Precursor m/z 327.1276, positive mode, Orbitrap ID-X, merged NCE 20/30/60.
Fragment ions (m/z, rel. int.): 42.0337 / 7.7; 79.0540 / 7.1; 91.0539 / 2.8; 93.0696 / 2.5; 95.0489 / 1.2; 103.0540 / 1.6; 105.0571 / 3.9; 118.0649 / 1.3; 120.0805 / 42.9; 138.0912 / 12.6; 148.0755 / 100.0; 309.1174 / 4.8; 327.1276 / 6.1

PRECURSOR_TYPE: [M+H]+. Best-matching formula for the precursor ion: C17H19N4OS+. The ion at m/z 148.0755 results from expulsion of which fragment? C8H9N3S. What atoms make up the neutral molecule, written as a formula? C17H18N4OS. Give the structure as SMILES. Cc1sc(-c2ccn[nH]2)cc1NC(=O)c1cccc(N(C)C)c1. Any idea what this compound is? 3-(DIMETHYLAMINO)-N-[2-METHYL-5-(1H-PYRAZOL-5-YL)THIOPHEN-3-YL]BENZAMIDE.
